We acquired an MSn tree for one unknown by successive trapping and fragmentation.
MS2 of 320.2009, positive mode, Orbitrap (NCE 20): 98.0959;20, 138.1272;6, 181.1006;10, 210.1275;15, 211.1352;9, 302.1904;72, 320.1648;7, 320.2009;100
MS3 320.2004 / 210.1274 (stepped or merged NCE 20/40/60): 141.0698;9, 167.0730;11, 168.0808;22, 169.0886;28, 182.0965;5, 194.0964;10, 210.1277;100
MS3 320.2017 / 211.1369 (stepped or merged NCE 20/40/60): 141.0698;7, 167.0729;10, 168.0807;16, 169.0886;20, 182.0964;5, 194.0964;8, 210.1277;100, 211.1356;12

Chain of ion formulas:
C22H26NO+, minus C7H10O gives C15H16N+
C22H26NO+, minus C7H9O gives C15H17N+
{"adduct": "[M+H]+", "formula": "C22H25NO", "smiles": "OC(CC#CCN1CCCCC1)(c1ccccc1)c1ccccc1"}
